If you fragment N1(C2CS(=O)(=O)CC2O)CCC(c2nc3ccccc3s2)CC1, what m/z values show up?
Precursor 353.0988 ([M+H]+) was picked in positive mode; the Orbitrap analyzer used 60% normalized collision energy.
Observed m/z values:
202.0688 100 C12H12NS+
121.0888 59 C8H11N+
216.0695 32 C9H14NO3S+
138.0916 26 C8H12NO+
124.0758 26 C7H10NO+
188.0531 26 C11H10NS+
96.0809 21 C6H10N+
93.0574 18 C6H7N+
110.0965 17 C7H12N+
108.0809 15 C7H10N+
187.0454 15
176.0532 15 C10H10NS+
